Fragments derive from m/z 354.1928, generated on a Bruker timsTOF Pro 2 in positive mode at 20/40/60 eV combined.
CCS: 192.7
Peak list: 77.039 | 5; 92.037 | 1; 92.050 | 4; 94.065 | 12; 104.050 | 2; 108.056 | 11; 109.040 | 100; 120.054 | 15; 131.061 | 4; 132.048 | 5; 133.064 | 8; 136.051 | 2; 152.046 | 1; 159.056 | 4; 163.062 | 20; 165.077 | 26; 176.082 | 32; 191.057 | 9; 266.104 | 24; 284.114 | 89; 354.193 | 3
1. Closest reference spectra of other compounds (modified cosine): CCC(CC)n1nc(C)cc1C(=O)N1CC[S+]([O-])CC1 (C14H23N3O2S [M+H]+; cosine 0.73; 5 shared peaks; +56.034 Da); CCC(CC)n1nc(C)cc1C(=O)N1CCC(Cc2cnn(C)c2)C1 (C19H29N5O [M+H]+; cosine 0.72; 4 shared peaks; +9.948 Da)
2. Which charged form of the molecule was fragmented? [M+H]+
3. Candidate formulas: C16H32FNO2S2 (-0.9 ppm), C19H23N5O2 (+1.0 ppm), C13H29Cl2N7 (-1.8 ppm), C13H25F2N5O4 (-5.5 ppm), C12H28FN7S2 (+6.7 ppm); 34 CHNOPSFCl formulas within 10 ppm
4. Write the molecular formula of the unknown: C19H23N5O2
5. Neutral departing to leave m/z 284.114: C5H10
6. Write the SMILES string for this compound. CCC(CC)n1nc(C)cc1-c1nc(CC(=O)Nc2ccccc2)no1
